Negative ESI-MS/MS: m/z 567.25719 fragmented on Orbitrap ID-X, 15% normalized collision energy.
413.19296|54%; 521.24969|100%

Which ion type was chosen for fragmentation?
[M+HCOO]-
Neutral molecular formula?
C27H34N6O5
What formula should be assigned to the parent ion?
C28H35N6O7-
Can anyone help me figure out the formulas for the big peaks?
521.24969 C27H33N6O5-; 413.19296 C20H25N6O4-
Annotated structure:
COc1cc2nc(N3CCN(C(=O)OCc4ccccc4)C(C(=O)NC(C)(C)C)C3)nc(N)c2cc1OC
